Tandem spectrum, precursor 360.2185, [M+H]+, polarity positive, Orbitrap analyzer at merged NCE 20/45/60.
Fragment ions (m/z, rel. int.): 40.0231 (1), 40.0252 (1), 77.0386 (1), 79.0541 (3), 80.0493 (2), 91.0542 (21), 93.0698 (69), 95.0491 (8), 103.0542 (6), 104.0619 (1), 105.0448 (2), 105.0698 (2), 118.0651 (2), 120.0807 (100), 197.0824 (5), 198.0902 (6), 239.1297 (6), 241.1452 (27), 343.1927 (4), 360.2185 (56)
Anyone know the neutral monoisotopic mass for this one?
359.2110
Possible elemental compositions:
C22H25N5 (+0.6 ppm), C18H30FNO5 (+1.2 ppm), C15H31F2NO6 (-2.0 ppm), C14H29N7O2S (+2.4 ppm), C10H29N7O7 (-4.5 ppm); 16 CHNOPSFCl formulas within 5 ppm
So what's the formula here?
C22H25N5
What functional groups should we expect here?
primary amine; benzene ring; pyridine; imidazole
Structure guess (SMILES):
C(CC)Cc1nc2c(N)nc3ccccc3c2n1Cc1ccc(CN)cc1
Known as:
TLR7/8 agonist 1
